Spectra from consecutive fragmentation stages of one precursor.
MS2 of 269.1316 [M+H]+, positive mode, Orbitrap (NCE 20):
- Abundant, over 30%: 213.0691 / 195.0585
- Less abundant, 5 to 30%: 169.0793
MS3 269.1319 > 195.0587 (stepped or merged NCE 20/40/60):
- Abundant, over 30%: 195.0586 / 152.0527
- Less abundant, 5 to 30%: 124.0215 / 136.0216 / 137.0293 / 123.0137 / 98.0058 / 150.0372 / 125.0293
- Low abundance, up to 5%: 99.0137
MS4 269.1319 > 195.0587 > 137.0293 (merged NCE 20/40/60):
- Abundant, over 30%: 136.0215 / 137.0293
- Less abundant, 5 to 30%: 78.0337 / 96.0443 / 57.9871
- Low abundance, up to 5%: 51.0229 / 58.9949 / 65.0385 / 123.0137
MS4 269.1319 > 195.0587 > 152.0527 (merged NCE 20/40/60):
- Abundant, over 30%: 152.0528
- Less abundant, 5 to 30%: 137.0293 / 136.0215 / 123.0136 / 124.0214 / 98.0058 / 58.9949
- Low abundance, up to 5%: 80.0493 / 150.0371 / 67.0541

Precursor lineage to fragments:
C13H21N2O2S+ -(C4H10O)-> C9H11N2OS+ -(C2H4NO)-> C7H7NS+
C13H21N2O2S+ -(C4H10O)-> C9H11N2OS+ -(CHNO)-> C8H10NS+
1. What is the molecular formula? C13H20N2O2S
2. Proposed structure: CC(C)(C)OC(=O)N1CCC(c2nccs2)CC1
